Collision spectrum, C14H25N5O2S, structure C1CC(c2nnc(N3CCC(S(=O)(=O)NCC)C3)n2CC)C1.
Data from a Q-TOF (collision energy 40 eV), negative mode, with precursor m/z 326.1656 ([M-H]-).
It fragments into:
Intense (>30%) | 108.013 [C2H6NO2S-]
Moderate (5-30%) | 63.964 [O2S-] / 64.971 [HO2S-]
Faint (<5%) | 107.005 / 107.017 [C3H7O2S-] / 109.052 [C4H5N4-] / 137.082 [C6H9N4-] / 234.172
